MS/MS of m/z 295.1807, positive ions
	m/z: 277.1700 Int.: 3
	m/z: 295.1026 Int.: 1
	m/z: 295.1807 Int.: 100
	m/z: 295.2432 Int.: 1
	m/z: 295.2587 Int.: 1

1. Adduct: [M+H]+
2. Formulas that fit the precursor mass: C19H22N2O (+0.7 ppm), C9H20F2N8O (+2.1 ppm), C11H26N4O3S (+2.9 ppm); 6 CHNOPSFCl formulas within 5 ppm
3. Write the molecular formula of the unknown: C19H22N2O
4. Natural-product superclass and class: Alkaloids / Tryptophan alkaloids
5. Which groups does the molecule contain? alcohol, tertiary amine, benzene ring, pyridine, piperidine
6. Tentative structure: C=CC1CN2CCC1CC2C(O)c1ccnc2ccccc12
7. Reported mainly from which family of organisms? Rubiaceae
8. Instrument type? Orbitrap ID-X
9. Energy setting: 20% (normalized)
